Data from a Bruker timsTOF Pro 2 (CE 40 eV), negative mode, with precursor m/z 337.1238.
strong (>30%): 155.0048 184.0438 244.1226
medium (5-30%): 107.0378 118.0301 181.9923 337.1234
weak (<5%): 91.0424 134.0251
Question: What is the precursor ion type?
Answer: [M-H]-
Question: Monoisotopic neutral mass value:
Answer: 338.1300
Question: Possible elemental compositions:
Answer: C16H22N2O4S (+3.1 ppm), C14H24F2N2OS2 (+3.7 ppm), C21H22O2S (-8.8 ppm); 67 CHNOPSFCl formulas within 10 ppm
Question: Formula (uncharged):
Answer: C16H22N2O4S
Question: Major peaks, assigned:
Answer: 244.1226 C14H16N2O2-; 184.0438 C8H10NO2S-; 155.0048 C6H5NO2S-
Question: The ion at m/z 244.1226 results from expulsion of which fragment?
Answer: C2H5O2S
Question: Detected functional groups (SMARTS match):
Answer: amide, lactam, sulfone, benzene ring
Question: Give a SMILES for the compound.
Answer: CCS(=O)(=O)c1ccc(NC(=O)CN2CCCCCC2=O)cc1
